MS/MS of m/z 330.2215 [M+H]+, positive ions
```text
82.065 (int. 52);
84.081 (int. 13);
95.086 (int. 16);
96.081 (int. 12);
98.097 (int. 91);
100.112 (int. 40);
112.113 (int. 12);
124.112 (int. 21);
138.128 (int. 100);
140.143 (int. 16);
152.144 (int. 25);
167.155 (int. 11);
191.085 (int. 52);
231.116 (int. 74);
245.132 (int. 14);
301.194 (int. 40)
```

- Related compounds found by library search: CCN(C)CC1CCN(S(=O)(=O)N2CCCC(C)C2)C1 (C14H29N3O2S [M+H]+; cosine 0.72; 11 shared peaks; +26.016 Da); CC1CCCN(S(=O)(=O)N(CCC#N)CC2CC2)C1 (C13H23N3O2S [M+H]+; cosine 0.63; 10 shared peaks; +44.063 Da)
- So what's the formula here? C16H31N3O2S
- Product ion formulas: 301.194 C15H29N2O2S+; 231.116 C10H19N2O2S+; 191.085 C7H15N2O2S+; 152.144 C10H18N+; 138.128 C9H16N+; 100.112 C6H14N+; 98.097 C6H12N+; 82.065 C5H8N+
- Inferred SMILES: CC1CCN(S(=O)(=O)N2CCC(C3NCC3(C)C)CC2)CC1
- What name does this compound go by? 4-(3,3-dimethylazetidin-2-yl)-1-[(4-methylpiperidin-1-yl)sulfonyl]piperidine
- Which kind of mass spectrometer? Bruker timsTOF Pro 2
- CE: 40 eV
- Collision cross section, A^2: 178.1
